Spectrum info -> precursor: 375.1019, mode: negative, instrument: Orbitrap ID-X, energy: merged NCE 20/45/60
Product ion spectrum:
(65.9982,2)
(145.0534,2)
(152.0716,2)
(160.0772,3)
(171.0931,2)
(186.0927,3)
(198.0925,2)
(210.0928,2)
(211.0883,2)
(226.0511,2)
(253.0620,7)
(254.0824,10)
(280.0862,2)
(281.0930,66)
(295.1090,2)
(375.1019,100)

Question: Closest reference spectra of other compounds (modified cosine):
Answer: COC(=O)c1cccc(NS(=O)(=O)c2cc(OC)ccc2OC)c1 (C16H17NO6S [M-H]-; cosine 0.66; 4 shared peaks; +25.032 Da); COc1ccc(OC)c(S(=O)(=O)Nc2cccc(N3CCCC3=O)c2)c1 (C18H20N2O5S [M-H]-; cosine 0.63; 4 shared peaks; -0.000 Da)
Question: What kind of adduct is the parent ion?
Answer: [M-H]-
Question: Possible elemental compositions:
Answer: C18H20N2O5S (-0.3 ppm), C24H18F2S (-1.5 ppm), C18H26ClFOS2 (-1.6 ppm), C15H18F6O4 (-4.7 ppm); 71 CHNOPSFCl formulas within 5 ppm
Question: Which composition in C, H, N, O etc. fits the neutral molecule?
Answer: C18H20N2O5S
Question: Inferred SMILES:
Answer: COc1cc(NS(=O)(=O)c2ccc3c(c2)CCCC(=O)N3)cc(OC)c1
